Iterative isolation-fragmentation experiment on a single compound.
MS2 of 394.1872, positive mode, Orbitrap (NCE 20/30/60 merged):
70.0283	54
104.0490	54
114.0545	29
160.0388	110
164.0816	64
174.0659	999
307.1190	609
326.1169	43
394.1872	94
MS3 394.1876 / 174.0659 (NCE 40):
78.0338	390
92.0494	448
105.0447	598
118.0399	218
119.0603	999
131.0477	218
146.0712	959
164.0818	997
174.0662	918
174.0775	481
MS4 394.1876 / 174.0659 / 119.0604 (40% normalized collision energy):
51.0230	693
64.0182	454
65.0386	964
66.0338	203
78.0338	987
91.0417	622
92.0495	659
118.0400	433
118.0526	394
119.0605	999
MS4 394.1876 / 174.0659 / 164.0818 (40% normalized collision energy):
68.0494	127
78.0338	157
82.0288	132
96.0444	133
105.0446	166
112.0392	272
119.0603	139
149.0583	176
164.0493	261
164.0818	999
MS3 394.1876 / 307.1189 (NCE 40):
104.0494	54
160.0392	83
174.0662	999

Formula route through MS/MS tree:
C21H24N5O3+, minus C12H16N2O2 gives C9H8N3O+, minus C2HNO gives C7H7N2+
C21H24N5O3+, minus C4H9NO gives C17H15N4O2+
Question: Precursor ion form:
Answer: [M+H]+
Question: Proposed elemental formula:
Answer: C21H23N5O3
Question: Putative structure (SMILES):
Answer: n1(C)nc(C)c2cc(C(=O)Nc3cccc(C(=O)N4CCOCC4)c3C)cnc21
